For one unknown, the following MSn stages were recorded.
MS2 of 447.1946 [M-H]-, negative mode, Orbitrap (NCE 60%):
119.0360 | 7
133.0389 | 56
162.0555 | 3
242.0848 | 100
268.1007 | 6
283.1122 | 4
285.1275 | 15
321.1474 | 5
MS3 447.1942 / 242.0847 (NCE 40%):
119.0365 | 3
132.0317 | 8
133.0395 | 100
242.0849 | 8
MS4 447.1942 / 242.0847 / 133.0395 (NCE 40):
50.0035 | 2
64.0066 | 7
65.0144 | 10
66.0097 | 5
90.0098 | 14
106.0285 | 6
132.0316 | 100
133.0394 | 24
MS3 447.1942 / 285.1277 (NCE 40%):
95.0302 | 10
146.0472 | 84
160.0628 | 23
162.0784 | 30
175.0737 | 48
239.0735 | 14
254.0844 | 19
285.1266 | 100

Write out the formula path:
C24H24FN6O2-, minus C12H15NO2 gives C12H9FN5-, minus C7H6F gives C5H3N5-
C24H24FN6O2-, minus C10H10O2 gives C14H14FN6-
1. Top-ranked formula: C24H25FN6O2
2. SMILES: CC(C)Oc1ccc(C(=O)NCCn2ncc3c(NCc4ccc(F)cc4)ncnc32)cc1
